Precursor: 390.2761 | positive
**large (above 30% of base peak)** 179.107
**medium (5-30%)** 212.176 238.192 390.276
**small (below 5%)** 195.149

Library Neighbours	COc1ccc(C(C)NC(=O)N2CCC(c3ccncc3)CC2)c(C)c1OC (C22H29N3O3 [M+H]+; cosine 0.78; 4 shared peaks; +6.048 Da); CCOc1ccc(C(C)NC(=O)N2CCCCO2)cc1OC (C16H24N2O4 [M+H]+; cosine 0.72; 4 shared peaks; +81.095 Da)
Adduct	[M+H]+
Formula	C22H35N3O3
Fragments	238.192 C13H24N3O+, 212.176 C11H22N3O+, 179.107 C11H15O2+
Rdbe	7
Groups	methoxy; tertiary amine; urea; benzene ring; piperidine
Smiles	COc1ccc(C(C)NC(=O)N2CCC(N3CCCCC3)CC2)c(C)c1OC
Instrument	Bruker timsTOF Pro 2
Collision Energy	20 eV
Ccs	187.3
